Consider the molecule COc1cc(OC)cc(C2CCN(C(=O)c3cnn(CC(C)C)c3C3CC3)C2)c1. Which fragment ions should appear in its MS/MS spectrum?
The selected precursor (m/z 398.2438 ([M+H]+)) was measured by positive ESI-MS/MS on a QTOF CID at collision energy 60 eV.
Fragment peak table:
strong (>30%): 80.050 107.061 135.056
medium (5-30%): 108.046 109.041 121.065 161.061 163.124 191.116
weak (<5%): 91.055 133.066 137.060 145.065 151.076 160.089 176.084
CCS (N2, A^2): 203.6
